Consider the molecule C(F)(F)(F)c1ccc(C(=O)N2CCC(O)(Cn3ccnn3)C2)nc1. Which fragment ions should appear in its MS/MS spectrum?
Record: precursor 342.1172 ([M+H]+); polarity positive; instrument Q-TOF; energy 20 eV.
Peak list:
(342.1177,100%)
(284.1012,49%)
(255.0750,47%)
(174.0172,39%)
(243.0746,28%)
(191.0442,26%)
(314.1117,23%)
(203.0433,19%)
CCS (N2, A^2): 168.1
